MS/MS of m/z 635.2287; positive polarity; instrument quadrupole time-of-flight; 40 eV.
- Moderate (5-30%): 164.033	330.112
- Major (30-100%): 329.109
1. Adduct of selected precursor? [2M+Na]+
2. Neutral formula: C13H17F3N2O3
